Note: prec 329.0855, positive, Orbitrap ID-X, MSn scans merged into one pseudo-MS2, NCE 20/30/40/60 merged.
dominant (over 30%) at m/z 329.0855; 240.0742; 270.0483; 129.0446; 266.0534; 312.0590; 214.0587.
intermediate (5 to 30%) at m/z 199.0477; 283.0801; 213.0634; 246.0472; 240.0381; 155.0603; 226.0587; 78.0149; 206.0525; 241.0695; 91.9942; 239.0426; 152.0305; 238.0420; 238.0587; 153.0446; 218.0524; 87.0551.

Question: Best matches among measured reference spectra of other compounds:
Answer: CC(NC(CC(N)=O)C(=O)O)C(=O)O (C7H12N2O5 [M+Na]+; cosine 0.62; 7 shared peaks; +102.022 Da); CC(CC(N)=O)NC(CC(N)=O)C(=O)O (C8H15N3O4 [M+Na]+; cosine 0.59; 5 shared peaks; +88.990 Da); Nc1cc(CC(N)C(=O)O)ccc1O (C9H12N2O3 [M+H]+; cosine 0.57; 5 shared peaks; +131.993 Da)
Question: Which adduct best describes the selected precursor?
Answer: [M+H]+
Question: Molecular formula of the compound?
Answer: C13H11F3N4O3
Question: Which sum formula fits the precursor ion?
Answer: C13H12F3N4O3+
Question: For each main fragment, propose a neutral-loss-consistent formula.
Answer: 312.0590 C13H9F3N3O3+, 283.0801 C12H10F3N4O+, 270.0483 C11H7F3N3O2+, 266.0534 C12H7F3N3O+, 240.0742 C11H9F3N3+, 214.0587 C9H7F3N3+, 199.0477 C9H6F3N2+, 129.0446 C8H5N2+
Question: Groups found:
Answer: carboxylic acid, amide, benzene ring, pyrimidine, trifluoromethyl
Question: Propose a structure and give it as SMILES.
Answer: NC(=O)CC(Nc1nc(C(F)(F)F)nc2ccccc12)C(=O)O
